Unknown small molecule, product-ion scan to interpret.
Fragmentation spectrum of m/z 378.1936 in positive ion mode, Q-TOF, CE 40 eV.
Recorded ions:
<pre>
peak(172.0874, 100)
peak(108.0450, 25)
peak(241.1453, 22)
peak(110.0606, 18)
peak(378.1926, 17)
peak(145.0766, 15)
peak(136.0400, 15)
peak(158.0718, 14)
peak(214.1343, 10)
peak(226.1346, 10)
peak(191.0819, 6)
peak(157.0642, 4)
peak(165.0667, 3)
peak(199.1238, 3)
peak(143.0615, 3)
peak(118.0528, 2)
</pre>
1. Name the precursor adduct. [M+H]+
2. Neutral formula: C21H23N5O2
3. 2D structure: Cn1c(C(=O)N2Cc3cnn(-c4ccccn4)c3CC(C)(C)C2)cccc1=O
